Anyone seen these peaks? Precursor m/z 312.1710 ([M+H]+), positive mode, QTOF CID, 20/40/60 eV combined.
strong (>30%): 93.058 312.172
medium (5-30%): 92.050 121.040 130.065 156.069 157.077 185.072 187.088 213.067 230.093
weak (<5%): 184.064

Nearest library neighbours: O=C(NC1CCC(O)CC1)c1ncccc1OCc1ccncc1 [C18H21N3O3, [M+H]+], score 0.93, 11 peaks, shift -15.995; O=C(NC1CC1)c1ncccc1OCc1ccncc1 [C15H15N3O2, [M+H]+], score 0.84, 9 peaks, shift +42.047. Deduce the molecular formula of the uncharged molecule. C18H21N3O2. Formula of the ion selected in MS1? C18H22N3O2+. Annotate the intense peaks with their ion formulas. 213.067 C12H9N2O2+, 187.088 C11H11N2O+, 185.072 C11H9N2O+, 93.058 C6H7N+, 92.050 C6H6N+. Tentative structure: c1ccc(OCc2ccncc2)c(C(=O)NC2CCCCC2)n1.
